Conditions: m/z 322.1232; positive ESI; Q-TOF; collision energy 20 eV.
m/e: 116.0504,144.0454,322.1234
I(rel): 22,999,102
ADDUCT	[M+H]+
CANDIDATE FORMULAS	C10H22F3N3OS2 (+0.9 ppm), C10H22F2NO6P (+2.0 ppm), C15H19N3O3S (+3.8 ppm), C12H20F5NOS (-8.3 ppm), C12H21ClFN5S (-9.7 ppm); 53 CHNOPSFCl formulas within 10 ppm
FORMULA	C15H19N3O3S
SMILES	CCNS(=O)(=O)C1CCN(C(=O)c2cccc3cc[nH]c23)C1
